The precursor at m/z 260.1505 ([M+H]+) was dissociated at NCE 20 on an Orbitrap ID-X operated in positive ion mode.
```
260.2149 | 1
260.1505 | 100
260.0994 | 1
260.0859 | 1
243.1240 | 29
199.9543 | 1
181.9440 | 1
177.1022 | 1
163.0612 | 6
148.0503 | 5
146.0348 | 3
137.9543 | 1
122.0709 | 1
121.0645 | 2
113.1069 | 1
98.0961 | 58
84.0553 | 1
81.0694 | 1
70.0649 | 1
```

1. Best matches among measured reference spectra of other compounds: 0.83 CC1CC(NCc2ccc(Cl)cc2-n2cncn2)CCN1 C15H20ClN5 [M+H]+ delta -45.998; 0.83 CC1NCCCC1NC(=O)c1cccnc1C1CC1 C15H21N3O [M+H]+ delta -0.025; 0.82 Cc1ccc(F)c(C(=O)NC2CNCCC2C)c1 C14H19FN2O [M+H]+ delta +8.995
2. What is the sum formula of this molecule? C13H17N5O
3. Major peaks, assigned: 243.1240 C13H15N4O+, 163.0612 C7H7N4O+, 148.0503 C7H6N3O+, 146.0348 C7H4N3O+, 98.0961 C6H12N+
4. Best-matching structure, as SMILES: n1ccn2cc(C(=O)NC3CCCNC3C)cnc12
